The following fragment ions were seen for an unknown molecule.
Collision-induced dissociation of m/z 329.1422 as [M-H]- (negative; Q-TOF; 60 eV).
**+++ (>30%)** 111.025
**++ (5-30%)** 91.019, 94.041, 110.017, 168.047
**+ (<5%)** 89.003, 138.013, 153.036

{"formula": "C17H19FN4O2", "smiles": "CN(C(=O)c1cc(F)ccc1O)C1CCCN(c2cccnn2)C1"}
